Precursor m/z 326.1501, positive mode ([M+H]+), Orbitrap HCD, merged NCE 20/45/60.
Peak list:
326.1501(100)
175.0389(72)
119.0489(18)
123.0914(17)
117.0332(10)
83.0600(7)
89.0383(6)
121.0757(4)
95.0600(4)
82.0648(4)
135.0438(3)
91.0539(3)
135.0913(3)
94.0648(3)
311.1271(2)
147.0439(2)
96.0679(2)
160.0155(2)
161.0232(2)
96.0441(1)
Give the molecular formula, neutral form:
C18H19N3O3
Annotation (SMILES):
COc1cccc2cc(C(=O)N3CC(Cn4ccnc4C)C3)oc12
